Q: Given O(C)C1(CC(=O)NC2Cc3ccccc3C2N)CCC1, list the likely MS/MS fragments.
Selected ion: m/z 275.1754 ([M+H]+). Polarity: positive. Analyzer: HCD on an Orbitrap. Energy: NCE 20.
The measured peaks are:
mz,intensity,formula
85.065,7,C5H9O+
95.049,7,C6H7O+
132.081,100,C9H10N+
141.070,6,
158.060,13,C10H8NO+
183.117,14,
226.123,80,C15H16NO+
258.149,69,C16H20NO2+
